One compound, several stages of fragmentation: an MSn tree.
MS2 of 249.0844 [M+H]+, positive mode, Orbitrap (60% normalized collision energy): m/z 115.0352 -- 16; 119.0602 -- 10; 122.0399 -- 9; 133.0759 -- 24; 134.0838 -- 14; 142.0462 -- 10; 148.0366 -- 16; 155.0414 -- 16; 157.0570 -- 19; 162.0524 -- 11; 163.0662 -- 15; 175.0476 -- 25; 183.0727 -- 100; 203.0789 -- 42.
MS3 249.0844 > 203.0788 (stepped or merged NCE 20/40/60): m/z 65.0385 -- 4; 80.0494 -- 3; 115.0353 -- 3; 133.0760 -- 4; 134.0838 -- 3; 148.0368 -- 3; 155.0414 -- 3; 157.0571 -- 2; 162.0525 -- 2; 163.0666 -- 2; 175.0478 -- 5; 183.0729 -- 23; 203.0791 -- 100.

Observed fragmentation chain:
C10H12F3N2O2+ -(CH2O2)-> C9H10F3N2+
Formula: C10H11F3N2O2
Smiles: CC(C(=O)O)n1nc(C(F)(F)F)c2c1CCC2
